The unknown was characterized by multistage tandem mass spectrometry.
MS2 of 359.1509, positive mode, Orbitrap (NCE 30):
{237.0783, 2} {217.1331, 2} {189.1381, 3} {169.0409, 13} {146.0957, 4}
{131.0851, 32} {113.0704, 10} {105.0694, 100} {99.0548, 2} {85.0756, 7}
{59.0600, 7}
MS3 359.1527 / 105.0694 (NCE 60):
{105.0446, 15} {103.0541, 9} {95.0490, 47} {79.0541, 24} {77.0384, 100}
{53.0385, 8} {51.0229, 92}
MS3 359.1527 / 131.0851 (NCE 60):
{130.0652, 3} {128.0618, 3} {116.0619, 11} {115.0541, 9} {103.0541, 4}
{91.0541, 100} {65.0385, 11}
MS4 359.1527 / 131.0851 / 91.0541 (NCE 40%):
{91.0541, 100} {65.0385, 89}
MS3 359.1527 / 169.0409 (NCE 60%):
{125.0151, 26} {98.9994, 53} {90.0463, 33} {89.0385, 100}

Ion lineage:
C20H24ClN2O2+, minus C12H15ClN2O2 gives C8H9+
C20H24ClN2O2+, minus C10H13ClN2O2 gives C10H11+, minus C3H4 gives C7H7+
C20H24ClN2O2+, minus C11H14N2O gives C9H10ClO+
adduct: [M+H]+
formula: C20H23ClN2O2
smiles: c1(C)cc(OC(C)C(=O)NN=CCC(C)c2ccccc2)ccc1Cl
